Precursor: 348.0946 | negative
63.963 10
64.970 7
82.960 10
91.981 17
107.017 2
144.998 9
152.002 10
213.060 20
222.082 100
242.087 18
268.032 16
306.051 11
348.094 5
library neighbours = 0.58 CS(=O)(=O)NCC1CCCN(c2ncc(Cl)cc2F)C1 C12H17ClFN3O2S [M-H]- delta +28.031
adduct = [M-H]-
formula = C14H21ClFN3O2S
groups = sulfonamide, pyridine, piperidine, aryl fluoride, aryl chloride
smiles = CC(C)S(=O)(=O)NCC1CCCN(c2ncc(Cl)cc2F)C1
instrument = Bruker timsTOF Pro 2
collision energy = 40 eV
ccs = 183.8
